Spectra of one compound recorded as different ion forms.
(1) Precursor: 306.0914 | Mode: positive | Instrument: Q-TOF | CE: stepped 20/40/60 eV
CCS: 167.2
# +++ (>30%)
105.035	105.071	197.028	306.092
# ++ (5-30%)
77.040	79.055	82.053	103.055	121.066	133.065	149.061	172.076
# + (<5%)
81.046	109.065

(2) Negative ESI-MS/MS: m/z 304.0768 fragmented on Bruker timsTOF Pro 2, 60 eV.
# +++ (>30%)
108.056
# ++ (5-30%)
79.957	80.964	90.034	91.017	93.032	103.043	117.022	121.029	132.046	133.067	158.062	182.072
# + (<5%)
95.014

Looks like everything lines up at 305.0841 from 306.0914 as [M+H]+; 305.0841 from 304.0768 as [M-H]- neutral.
formula: C14H15N3O3S
fragments: from the [M+H]+ precursor, 197.028 C9H9O3S+; 105.071 C8H9+; 105.035 C7H5O+; 103.055 C8H7+; 77.040 C6H5+
smiles: Cc1cnc(NS(=O)(=O)c2cccc3c2OCCC3)cn1
name: N-(5-methylpyrazin-2-yl)-3,4-dihydro-2H-1-benzopyran-8-sulfonamide
